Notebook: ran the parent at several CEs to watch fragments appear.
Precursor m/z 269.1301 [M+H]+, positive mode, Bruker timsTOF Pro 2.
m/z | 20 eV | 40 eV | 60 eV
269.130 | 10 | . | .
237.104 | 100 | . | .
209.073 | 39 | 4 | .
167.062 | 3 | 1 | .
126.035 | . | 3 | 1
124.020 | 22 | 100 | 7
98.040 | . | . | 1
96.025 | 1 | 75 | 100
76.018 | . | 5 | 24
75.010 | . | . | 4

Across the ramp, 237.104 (C12H14FN2O2+) is the base peak at the low end and 96.025 (C5H3FN+) at the high end.
Proposed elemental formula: C13H17FN2O3
Annotation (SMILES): COCCC1COCCN1C(=O)c1cncc(F)c1
